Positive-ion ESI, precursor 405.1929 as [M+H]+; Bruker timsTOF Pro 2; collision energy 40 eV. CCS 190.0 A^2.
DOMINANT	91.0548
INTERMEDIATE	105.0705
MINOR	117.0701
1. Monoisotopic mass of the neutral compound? 404.1848
2. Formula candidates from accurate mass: C23H24N4O3 (+1.9 ppm), C19H29FO8 (+2.4 ppm), C17H32ClF3N2OS (-4.9 ppm), C18H32F4OS2 (+6.3 ppm), C13H27F3N6O3S (+9.6 ppm); 118 CHNOPSFCl formulas within 10 ppm
3. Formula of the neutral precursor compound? C23H24N4O3
4. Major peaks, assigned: 105.0705 C8H9+, 91.0548 C7H7+
5. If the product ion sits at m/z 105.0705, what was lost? C15H16N4O3
6. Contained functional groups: amide; lactam; benzene ring
7. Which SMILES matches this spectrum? O=C(Cc1noc(C2CC(=O)N(Cc3ccccc3)C2)n1)NCCc1ccccc1
8. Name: 2-[5-(1-benzyl-5-oxopyrrolidin-3-yl)-1,2,4-oxadiazol-3-yl]-N-(2-phenylethyl)acetamide
